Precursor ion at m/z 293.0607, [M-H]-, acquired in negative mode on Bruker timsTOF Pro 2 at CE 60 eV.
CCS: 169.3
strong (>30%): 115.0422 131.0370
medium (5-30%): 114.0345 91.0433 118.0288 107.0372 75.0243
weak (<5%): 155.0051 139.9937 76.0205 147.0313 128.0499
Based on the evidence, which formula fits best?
C13H14N2O4S
Please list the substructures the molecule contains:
amide, benzene ring
Which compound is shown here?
N-[4-(ethanesulfonyl)phenyl]-3-methyl-1,2-oxazole-5-carboxamide
SMILES:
CCS(=O)(=O)c1ccc(NC(=O)c2cc(C)no2)cc1
